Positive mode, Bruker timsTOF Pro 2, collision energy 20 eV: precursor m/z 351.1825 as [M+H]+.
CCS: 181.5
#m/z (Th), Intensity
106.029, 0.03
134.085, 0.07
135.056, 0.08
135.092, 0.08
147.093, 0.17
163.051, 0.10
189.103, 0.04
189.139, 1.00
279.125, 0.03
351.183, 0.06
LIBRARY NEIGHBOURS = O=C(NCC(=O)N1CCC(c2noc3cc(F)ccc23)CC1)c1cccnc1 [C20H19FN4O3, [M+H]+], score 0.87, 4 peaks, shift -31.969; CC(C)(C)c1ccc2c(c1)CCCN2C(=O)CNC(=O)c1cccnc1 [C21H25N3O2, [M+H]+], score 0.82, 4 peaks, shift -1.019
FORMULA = C20H22N4O2
FRAGMENTS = 189.139 C12H17N2+, 189.103 C11H13N2O+, 163.051 C8H7N2O2+, 147.093 C9H11N2+, 135.092 C8H11N2+, 135.056 C7H7N2O+, 134.085 C8H10N2+, 106.029 C6H4NO+
SMILES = N(CC(=O)N1CCN(CC2CC2)c2ccccc21)C(=O)c1cccnc1
